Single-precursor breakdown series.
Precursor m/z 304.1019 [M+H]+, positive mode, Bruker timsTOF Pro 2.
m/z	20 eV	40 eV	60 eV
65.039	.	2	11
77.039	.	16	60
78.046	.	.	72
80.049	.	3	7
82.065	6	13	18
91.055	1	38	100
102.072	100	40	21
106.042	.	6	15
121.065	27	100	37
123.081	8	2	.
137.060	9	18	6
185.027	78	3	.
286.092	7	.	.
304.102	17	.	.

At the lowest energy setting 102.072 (C5H9FN+) is the base peak; at the highest, 91.055 (C7H7+) is.
Fragment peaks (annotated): 185.027 C8H9O3S+; 121.065 C8H9O+; 106.042 C7H6O+; 102.072 C5H9FN+; 91.055 C7H7+; 82.065 C5H8N+; 78.046 C6H6+; 77.039 C6H5+. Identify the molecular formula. C13H18FNO4S. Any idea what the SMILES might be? COc1ccc(S(=O)(=O)N2CC(F)CC2CO)c(C)c1. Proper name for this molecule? [(2S,4S)-4-fluoro-1-(4-methoxy-2-methylbenzenesulfonyl)pyrrolidin-2-yl]methanol.
